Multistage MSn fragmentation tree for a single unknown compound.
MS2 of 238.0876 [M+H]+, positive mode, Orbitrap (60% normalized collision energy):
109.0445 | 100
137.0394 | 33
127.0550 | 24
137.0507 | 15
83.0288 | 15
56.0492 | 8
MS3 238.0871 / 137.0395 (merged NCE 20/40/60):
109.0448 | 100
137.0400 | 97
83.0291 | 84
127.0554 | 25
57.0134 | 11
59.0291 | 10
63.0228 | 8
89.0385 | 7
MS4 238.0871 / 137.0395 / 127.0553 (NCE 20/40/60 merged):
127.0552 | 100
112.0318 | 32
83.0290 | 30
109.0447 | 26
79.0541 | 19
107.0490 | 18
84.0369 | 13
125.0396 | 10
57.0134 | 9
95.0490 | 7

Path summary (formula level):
C12H13FNO3+, minus C4H7NO2 gives C8H6FO+
{"formula": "C12H12FNO3", "smiles": "Cc1cc(F)cc(C(=O)NC2(C(=O)O)CC2)c1"}
